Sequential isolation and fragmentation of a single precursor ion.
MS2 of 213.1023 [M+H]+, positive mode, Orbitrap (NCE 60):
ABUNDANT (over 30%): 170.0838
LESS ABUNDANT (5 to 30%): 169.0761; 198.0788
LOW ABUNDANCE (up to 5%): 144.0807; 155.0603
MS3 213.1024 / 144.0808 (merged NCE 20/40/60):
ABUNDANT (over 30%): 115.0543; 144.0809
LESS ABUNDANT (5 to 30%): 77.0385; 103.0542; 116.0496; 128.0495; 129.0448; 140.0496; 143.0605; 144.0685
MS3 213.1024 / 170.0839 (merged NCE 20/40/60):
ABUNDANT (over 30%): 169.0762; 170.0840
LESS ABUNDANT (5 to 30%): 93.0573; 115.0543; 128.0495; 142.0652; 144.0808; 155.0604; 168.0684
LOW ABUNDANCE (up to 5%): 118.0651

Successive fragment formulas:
C13H13N2O+, minus C2H3O gives C11H10N2+
Q: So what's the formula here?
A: C13H12N2O
Q: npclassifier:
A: Alkaloids; Tryptophan alkaloids
Q: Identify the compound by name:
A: Harmine
Q: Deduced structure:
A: COc1ccc2c(c1)[nH]c1c(C)nccc12
